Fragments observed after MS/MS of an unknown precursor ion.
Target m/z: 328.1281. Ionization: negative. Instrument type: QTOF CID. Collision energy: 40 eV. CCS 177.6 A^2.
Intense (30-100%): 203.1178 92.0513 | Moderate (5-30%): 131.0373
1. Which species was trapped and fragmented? [M-H]-
2. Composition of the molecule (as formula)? C15H18F3N3O2
3. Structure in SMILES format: O=C(CN(CC1CC1)c1ccccc1)NC(=O)NCC(F)(F)F
